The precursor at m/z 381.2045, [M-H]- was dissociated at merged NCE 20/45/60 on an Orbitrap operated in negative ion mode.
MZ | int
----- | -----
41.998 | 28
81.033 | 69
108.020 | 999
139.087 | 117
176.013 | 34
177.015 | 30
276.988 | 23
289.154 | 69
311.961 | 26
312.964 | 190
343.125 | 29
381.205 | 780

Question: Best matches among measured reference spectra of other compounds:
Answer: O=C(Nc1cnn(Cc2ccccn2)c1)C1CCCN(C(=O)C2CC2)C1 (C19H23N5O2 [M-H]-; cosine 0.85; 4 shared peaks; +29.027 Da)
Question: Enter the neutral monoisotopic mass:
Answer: 382.2117
Question: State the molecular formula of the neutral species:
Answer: C20H26N6O2
Question: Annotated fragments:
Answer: 289.154 C14H19N5O2-, 108.020 C4H2N3O-, 81.033 C3H3N3-
Question: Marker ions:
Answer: 41.998 = cyanate
Question: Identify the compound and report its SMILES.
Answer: O=C(Nc1cnn(Cc2ccncc2)c1)C1CCCN(C(=O)N2CCCC2)C1
